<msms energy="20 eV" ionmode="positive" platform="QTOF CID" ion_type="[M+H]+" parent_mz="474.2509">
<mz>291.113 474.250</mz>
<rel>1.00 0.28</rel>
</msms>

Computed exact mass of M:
473.2427
Candidate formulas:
C16H34ClF2N9O3 (-1.0 ppm), C27H31N5O3 (+2.0 ppm), C23H39NO7S (-2.3 ppm); 134 CHNOPSFCl formulas within 10 ppm
Suggest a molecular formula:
C27H31N5O3
Precursor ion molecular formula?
C27H32N5O3+
Main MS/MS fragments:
291.113 C18H15N2O2+
Annotated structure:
COc1ccccc1-c1nn(Cc2ccccc2)cc1C(=O)N1CCN(CC(=O)NC2CC2)CC1
